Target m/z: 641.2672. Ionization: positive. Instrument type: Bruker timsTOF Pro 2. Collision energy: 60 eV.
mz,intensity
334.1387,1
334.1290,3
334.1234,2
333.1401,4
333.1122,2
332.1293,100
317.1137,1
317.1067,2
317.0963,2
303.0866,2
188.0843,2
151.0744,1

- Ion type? [2M+Na]+
- Identify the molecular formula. C16H23NO3S
- Identify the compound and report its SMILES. COc1ccc(OC)c(CN(C(=O)C(C)SC)C2CC2)c1
